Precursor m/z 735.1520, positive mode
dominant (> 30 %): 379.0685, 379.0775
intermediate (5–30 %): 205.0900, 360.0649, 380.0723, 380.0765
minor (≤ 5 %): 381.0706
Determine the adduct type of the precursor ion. [2M+Na]+
Chemical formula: C16H15F3N2O2S
Instrument: Bruker timsTOF Pro 2
Energy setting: 40 eV
Collision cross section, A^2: 258.0
